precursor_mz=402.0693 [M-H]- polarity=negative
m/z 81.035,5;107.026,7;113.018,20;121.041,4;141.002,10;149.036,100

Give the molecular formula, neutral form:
C19H18ClN3O3S
What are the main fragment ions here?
113.018 C4H5N2S-; 81.035 C5H5O-
Anyone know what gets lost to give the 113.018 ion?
C15H12ClNO3
Substructures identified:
amide, benzene ring, furan, thiazole, aryl chloride
SMILES:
N(C(=O)c1ccoc1C)c1nc(CC(=O)NC(C)c2ccc(Cl)cc2)cs1
MS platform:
Bruker timsTOF Pro 2
Energy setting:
60 eV
Collision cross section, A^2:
196.1
